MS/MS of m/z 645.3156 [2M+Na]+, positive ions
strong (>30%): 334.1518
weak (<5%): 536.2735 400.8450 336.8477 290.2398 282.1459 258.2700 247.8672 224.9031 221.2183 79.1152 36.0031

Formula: C18H21N3O2
Precursor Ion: C36H42N6NaO4+
Smiles: O=C(c1nc(-c2ccccc2)n2c1CCCCC2)N1CC(O)C1
Name: 1-{3-phenyl-5H,6H,7H,8H,9H-imidazo[1,5-a]azepine-1-carbonyl}azetidin-3-ol
Instrument: Bruker timsTOF Pro 2
Collision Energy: 60 eV
Ccs: 252.3
